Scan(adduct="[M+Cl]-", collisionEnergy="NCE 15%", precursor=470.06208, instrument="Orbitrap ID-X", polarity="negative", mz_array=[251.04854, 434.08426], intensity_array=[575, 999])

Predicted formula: C19H21N3O5S2. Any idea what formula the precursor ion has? C19H21ClN3O5S2-. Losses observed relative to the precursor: ClH (hydrogen chloride) to 434.08426. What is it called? 4-METHYL-N-(2-{3-[(4-METHYLBENZENESULFONYL)METHYL]-1,2,4-OXADIAZOL-5-YL}ETHYL)BENZENE-1-SULFONAMIDE. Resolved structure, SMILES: Cc1ccc(S(=O)(=O)Cc2noc(CCNS(=O)(=O)c3ccc(C)cc3)n2)cc1.
